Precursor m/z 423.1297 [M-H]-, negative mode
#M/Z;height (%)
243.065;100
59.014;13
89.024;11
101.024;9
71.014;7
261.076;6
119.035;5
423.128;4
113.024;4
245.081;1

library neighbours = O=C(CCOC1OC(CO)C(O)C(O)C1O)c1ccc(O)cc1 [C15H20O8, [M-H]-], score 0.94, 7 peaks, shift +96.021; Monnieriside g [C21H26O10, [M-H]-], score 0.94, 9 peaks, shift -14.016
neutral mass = 424.1369
candidate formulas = C20H24O10 (+0.1 ppm), C14H22F6N4O2S (+0.5 ppm), C12H28N2O12S (+1.6 ppm); 109 CHNOPSFCl formulas within 5 ppm
formula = C20H24O10
fragments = 243.065 C14H11O4-, 101.024 C4H5O3-, 89.024 C3H5O3-, 71.014 C3H3O2-, 59.014 C2H3O2-
diagnostic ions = 113.024 = hexuronic-acid or hexose ring fragment; 59.014 = acetate or sugar cross-ring ion
class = Furanocoumarins
np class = Shikimates and Phenylpropanoids; Coumarins; Furocoumarins
smiles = CC(C)(OC1OC(CO)C(O)C(O)C1O)C1Cc2cc3ccc(=O)oc3c(O)c2O1
name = Isorutarin
main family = Rutaceae
instrument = Orbitrap ID-X
collision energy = 30% (normalized)
